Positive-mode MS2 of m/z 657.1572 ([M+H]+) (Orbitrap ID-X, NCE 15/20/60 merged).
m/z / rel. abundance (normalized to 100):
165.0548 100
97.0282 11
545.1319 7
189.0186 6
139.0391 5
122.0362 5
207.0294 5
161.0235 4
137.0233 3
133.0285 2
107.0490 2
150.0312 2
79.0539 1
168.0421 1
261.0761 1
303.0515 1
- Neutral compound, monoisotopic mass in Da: 656.1490
- Which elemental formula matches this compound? C30H28N2O15
- Class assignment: Nucleosides, nucleotides, and analogues / Pyrimidine nucleosides
- Propose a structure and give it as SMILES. C=C(Oc1cc(C(=O)OCC2OC(n3ccc(=O)[nH]c3=O)C(OC(C)=O)C2OC(=O)c2c(C)cc(O)cc2OC)ccc1O)C(=O)O
